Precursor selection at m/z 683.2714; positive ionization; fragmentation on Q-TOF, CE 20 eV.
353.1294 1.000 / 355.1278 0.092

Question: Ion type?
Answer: [2M+Na]+
Question: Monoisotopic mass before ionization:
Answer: 330.1402
Question: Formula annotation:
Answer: C18H22N2O2S
Question: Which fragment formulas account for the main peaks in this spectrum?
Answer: 353.1294 C18H22N2NaO2S+
Question: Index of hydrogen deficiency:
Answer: 9
